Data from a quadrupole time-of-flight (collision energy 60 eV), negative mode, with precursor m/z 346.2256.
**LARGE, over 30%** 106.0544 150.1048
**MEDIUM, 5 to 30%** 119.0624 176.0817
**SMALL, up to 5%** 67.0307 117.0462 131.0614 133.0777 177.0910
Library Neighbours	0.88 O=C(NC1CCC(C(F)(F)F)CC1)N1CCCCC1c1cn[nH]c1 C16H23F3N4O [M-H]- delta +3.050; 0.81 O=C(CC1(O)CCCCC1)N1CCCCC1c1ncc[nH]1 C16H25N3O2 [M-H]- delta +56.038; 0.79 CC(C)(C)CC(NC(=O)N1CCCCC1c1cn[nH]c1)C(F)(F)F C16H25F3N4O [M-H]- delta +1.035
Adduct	[M-H]-
Formula	C18H29N5O2
Smiles	CC(=O)N1CCC(CCNC(=O)N2CCCCC2c2cn[nH]c2)CC1
